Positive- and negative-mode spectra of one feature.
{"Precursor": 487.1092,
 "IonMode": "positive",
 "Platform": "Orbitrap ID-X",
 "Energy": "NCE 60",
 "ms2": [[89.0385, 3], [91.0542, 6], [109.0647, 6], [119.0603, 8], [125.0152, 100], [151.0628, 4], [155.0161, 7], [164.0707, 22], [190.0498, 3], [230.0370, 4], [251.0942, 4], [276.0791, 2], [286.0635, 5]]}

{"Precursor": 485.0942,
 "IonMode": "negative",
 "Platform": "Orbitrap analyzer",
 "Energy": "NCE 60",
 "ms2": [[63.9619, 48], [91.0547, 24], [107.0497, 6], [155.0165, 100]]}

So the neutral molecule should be 486.1019 from 487.1092 as [M+H]+; 486.1015 from 485.0942 as [M-H]-.
- Formula: C24H23ClN2O5S
- Assigned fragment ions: from the [M+H]+ precursor, 164.0707 C9H10NO2+; 155.0161 C7H7O2S+; 125.0152 C7H6Cl+; 109.0647 C7H9O+; 91.0542 C7H7+
- Structure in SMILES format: Cc1ccc(S(=O)(=O)N(CC(=O)Nc2ccc3c(c2)OCCO3)Cc2ccc(Cl)cc2)cc1
